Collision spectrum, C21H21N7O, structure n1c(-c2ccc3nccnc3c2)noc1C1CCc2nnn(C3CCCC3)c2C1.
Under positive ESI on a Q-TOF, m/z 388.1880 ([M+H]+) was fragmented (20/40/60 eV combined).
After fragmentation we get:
'67.054': 9 = C5H7+; '77.039': 9 = C6H5+; '94.065': 21; '122.071': 41 = C6H8N3+; '129.045': 12 = C8H5N2+; '156.056': 10; '171.067': 68 = C9H7N4+; '197.046': 12 = C10H5N4O+; '292.120': 31; '320.126': 49 = C16H14N7O+; '388.188': 100 = C21H22N7O+
